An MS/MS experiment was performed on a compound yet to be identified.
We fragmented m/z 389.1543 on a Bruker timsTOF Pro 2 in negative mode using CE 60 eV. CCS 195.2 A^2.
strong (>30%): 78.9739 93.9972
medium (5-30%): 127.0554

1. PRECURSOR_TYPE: [M-H]-
2. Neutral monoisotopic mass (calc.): 390.1613
3. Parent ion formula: C20H25N2O4S-
4. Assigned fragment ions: 127.0554 C10H7-, 93.9972 CH4NO2S-, 78.9739 HNO2S-
5. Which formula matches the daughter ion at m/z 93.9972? CH4NO2S-
6. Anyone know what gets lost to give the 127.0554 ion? C10H18N2O4S
7. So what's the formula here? C20H26N2O4S
8. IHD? 9
9. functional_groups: amide; methoxy; sulfonamide; benzene ring
10. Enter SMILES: COc1cc2ccccc2cc1C(=O)NCC1(NS(C)(=O)=O)CCCCC1
